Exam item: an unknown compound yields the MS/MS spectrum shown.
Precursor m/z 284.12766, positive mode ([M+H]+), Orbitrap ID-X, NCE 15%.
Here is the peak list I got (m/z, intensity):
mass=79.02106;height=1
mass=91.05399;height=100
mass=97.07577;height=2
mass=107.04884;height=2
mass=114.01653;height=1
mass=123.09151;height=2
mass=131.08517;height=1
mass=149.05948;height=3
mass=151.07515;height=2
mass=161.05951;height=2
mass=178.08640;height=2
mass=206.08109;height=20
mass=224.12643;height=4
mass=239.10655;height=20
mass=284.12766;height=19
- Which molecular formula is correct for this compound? C17H17NO3
- Identify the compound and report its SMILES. CC1Oc2ccccc2OC1C(=O)NCc1ccccc1
